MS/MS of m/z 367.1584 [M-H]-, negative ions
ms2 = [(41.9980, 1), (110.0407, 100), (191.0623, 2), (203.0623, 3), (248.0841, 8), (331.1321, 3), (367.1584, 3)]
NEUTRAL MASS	368.1649
CANDIDATE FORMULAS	C17H30F2O2S2 (+0.4 ppm), C20H21FN4O2 (+2.2 ppm), C10H22F2N10OS (-2.7 ppm), C12H20N10O4 (-3.3 ppm), C12H26ClFN8S (-4.6 ppm); 36 CHNOPSFCl formulas within 5 ppm
FORMULA	C20H21FN4O2
PRECURSOR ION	C20H20FN4O2-
RDBE	12
SMILES	O=C(Nc1ccc(F)cc1)NC1CCN(C(=O)N2CCc3ccccc32)C1
INSTRUMENT	Orbitrap ID-X
COLLISION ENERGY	NCE 20
